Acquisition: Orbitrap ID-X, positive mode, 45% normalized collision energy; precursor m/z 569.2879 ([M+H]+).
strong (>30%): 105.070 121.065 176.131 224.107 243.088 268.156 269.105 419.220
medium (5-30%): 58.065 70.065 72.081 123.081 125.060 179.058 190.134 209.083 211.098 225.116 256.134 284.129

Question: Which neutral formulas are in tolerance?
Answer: C32H36N6O4 (+1.4 ppm), C22H43ClFN8O4P (-2.0 ppm), C17H41FN8O12 (-3.8 ppm); 193 CHNOPSFCl formulas within 5 ppm
Question: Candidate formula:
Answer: C32H36N6O4
Question: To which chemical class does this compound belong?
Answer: Organoheterocyclic compounds > Diazinanes > Piperazines
Question: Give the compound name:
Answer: WH-4-023
Question: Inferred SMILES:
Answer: COc1ccc(N(C(=O)Oc2c(C)cccc2C)c2ccnc(Nc3ccc(N4CCN(C)CC4)cc3)n2)c(OC)c1
